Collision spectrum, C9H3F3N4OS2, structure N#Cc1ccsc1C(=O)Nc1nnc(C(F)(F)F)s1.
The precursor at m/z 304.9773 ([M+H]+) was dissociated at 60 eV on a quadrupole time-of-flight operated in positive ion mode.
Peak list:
64.019 71
107.991 231
135.986 999 C6H2NOS+
Collision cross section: 156.2
